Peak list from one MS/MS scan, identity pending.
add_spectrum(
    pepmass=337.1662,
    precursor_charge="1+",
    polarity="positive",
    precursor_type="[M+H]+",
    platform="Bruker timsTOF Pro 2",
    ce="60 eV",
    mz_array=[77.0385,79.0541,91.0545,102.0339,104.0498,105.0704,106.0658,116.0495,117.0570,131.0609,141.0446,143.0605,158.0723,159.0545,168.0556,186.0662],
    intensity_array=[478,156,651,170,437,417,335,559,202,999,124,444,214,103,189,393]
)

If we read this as [M+H]+, the neutral should be 337.1662 - 1.0073 = 336.1589 Da.
Formula: C19H20N4O2, +0.9 ppm, RDBE 12 (one of 44 candidates at 10 ppm).
Product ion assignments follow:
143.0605 C9H7N2+, loss of C10H14N2O2
131.0609 C8H7N2+, loss of C11H14N2O2
116.0495 C8H6N+, loss of C11H15N3O2
91.0545 C7H7+, loss of C12H14N4O2; benzyl/tropylium
77.0385 C6H5+, loss of C13H16N4O2; phenyl
Fragment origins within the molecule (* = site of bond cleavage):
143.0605 *c1cnn(-c2ccccc2)c1
116.0495 *CC(N*)c1ccccc1
91.0545 *C(*)c1ccccc1
Compound: c1(C(CCO)NC(=O)Nc2cnn(-c3ccccc3)c2)ccccc1; Formula: C19H20N4O2
